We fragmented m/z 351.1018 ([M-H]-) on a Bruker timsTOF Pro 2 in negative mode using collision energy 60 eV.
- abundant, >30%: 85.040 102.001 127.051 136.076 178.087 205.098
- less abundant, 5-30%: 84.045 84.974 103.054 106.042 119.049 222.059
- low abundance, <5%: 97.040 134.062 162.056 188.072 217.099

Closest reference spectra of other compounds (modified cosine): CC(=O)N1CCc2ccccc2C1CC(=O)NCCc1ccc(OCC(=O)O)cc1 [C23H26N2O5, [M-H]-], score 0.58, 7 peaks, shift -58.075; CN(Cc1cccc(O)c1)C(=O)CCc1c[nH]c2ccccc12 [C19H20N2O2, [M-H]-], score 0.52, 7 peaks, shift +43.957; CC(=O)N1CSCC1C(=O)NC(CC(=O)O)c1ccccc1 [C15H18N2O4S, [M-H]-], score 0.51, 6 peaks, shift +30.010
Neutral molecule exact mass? 352.1093
Which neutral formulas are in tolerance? C16H20N2O5S (-0.6 ppm), C14H17ClF4N4 (+3.7 ppm), C16H17FN2O6 (+5.7 ppm); 103 CHNOPSFCl formulas within 10 ppm
Give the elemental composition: C16H20N2O5S
Fragment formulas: 205.098 C11H13N2O2-, 178.087 C10H12NO2-, 136.076 C8H10NO-
Elucidated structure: CC(=O)N1CSCC1C(=O)NCCc1ccc(OCC(=O)O)cc1
